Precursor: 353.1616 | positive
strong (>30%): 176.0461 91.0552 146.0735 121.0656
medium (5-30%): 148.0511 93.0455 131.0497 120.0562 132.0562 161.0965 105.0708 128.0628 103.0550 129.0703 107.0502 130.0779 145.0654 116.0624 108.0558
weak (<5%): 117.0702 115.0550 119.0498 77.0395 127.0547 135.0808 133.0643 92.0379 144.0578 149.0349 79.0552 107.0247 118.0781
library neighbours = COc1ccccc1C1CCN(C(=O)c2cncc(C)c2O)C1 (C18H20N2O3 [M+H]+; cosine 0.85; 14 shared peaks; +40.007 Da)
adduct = [M+H]+
formula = C19H20N4O3
fragments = 176.0461 C8H6N3O2+; 161.0965 C11H13O+; 148.0511 C7H6N3O+; 132.0562 C7H6N3+; 131.0497 C9H7O+; 121.0656 C8H9O+; 120.0562 C6H6N3+; 91.0552 C7H7+
diagnostic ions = 91.0552 = benzyl/tropylium
smiles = O(C)c1ccccc1C1CCCN1C(=O)c1cnc2c(cnn2C)c1O
instrument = Bruker timsTOF Pro 2
collision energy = 60 eV
ccs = 179.9
